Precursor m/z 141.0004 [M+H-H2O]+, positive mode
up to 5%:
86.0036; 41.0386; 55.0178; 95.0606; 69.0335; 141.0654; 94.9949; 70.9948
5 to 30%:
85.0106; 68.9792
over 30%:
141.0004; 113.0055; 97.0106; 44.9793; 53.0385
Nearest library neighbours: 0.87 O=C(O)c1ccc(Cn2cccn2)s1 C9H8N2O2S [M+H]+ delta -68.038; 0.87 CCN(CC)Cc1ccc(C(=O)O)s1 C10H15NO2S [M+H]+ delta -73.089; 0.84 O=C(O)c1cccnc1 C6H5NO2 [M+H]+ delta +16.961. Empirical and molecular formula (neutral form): C6H6O3S. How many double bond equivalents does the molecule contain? 4. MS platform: Orbitrap ID-X, MSn scans merged into one pseudo-MS2. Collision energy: stepped or merged NCE 20/30/40/60.
